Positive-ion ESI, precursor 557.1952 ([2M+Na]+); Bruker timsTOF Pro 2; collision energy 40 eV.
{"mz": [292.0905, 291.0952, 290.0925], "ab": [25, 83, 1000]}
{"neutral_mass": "267.1026", "formula": "C14H18ClNO2", "precursor_ion": "C28H36Cl2N2NaO4+"}
